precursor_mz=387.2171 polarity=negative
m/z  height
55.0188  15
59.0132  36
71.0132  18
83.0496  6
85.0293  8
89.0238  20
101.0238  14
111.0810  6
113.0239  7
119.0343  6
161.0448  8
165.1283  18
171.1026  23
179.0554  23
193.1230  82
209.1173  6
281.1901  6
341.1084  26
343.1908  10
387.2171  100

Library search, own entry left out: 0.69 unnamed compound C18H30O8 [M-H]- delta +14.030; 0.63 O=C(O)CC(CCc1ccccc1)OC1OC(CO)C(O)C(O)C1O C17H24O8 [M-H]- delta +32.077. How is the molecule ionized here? [M-H]-. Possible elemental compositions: C17H33N4O4P (+1.1 ppm), C23H32O5 (-1.5 ppm), C18H32F4O4 (+1.8 ppm); 29 CHNOPSFCl formulas within 5 ppm. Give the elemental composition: C23H32O5. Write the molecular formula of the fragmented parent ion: C23H31O5-. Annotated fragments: 343.1908 C21H27O4-; 193.1230 C12H17O2-; 171.1026 C9H15O3-; 165.1283 C11H17O-; 85.0293 C4H5O2-; 71.0132 C3H3O2-; 59.0132 C2H3O2-; 55.0188 C3H3O-. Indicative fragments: 59.0132 = acetate or sugar cross-ring ion. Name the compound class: Lipids and lipid-like molecules > Fatty Acyls. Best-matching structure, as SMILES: O=C(O)CCCC=CCC1C(O)CC(O)C1C=CC(O)CCc1ccccc1. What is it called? Bimatoprost Acid. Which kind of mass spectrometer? Orbitrap ID-X, MSn scans merged into one pseudo-MS2. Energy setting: NCE 20/40/45/60 merged.
